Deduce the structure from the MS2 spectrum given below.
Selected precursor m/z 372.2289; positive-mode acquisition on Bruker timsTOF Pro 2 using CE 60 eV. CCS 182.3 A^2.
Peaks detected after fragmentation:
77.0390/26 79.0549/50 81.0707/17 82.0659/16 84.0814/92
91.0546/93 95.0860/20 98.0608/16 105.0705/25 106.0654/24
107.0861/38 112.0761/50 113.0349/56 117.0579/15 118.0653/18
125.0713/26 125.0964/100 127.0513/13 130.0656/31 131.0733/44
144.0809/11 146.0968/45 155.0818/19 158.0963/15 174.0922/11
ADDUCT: [M+H]+
NEUTRAL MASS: 371.2209
FRAGMENTS: 125.0964 C8H13O+, 113.0349 C4H5N2O2+, 112.0761 C6H10NO+, 91.0546 C7H7+, 84.0814 C5H10N+
FORMULA: C21H29N3O3
GROUPS: lactam, urea, benzene ring
NAME: 1-methyl-1-(2-oxo-1-phenylpiperidin-3-yl)-3-{[2-(prop-1-en-2-yl)oxolan-3-yl]methyl}urea
SMILES: C=C(C)C1OCCC1CNC(=O)N(C)C1CCCN(c2ccccc2)C1=O
